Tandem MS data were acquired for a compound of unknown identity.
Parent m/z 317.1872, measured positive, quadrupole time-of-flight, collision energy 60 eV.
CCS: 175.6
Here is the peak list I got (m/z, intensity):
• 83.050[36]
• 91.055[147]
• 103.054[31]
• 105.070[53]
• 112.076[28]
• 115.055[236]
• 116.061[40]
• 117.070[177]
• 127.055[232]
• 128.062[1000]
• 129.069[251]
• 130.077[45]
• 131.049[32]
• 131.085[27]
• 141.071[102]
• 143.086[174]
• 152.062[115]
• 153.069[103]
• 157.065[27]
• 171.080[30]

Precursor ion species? [M+H]+
exact_mass_neutral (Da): 316.1787
Composition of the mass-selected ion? C18H25N2O3+
Peak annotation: 128.062 C10H8+; 127.055 C10H7+; 115.055 C9H7+
Assign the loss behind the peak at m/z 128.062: C8H17N2O3
Which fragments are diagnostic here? 91.055 = benzyl/tropylium
Which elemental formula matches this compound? C18H24N2O3
Calculate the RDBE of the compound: 8
Detected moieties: carboxylic acid, urea, benzene ring, piperidine, pyrrolidine
Compound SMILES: CC1CCN(C(=O)N2CCC(c3ccccc3C(=O)O)CC2)C1
What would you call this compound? 2-[1-(3-methylpyrrolidine-1-carbonyl)piperidin-4-yl]benzoic acid
